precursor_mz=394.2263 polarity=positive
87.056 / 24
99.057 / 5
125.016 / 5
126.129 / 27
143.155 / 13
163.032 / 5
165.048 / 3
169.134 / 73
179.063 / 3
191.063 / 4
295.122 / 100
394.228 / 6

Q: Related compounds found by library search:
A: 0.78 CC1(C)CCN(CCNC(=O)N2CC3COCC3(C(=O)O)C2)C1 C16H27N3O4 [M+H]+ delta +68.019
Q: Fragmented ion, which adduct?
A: [M+H]+
Q: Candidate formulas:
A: C14H32ClN9S (+0.1 ppm), C21H32ClN3O2 (+1.8 ppm), C21H31NO6 (+9.9 ppm); 47 CHNOPSFCl formulas within 10 ppm
Q: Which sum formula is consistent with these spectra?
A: C21H32ClN3O2
Q: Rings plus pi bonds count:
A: 7
Q: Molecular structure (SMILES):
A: CC1CCN(CCNC(=O)NCC2(c3cccc(Cl)c3)CCOCC2)CC1
Q: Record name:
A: 1-{[4-(3-chlorophenyl)oxan-4-yl]methyl}-3-[2-(4-methylpiperidin-1-yl)ethyl]urea
Q: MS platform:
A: Bruker timsTOF Pro 2
Q: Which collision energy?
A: 40 eV
Q: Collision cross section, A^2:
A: 194.2
